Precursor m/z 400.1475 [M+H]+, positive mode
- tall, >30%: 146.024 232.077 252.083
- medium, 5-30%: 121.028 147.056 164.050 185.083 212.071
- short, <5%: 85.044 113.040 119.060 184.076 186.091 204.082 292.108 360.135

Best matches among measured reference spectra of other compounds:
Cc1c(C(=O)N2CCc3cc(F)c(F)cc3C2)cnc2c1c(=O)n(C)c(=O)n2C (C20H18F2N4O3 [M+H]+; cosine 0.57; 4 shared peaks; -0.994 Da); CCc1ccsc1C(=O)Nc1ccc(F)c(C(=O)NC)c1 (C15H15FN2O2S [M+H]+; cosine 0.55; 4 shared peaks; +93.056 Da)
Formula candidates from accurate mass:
C21H19F2N3O3 (+1.9 ppm), C12H26Cl2F3N5O2 (-3.4 ppm), C15H22ClN7O4 (-4.9 ppm), C29H18FN (-5.3 ppm), C19H18F5N3O (+8.1 ppm); 134 CHNOPSFCl formulas within 10 ppm
Provide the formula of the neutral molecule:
C21H19F2N3O3
Formula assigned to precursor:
C21H20F2N3O3+
Determine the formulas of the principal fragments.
252.083 C13H12F2NO2+; 232.077 C13H11FNO2+; 212.071 C13H10NO2+; 147.056 C8H7N2O+; 146.024 C8H4NO2+
To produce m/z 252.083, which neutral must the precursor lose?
C8H8N2O
Annotated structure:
CC(F)(F)C1(C(=O)Nc2ccc(C(=O)N3CC(=O)Nc4ccccc43)cc2)CC1
MS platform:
Bruker timsTOF Pro 2
Collision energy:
40 eV
CCS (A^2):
199.6
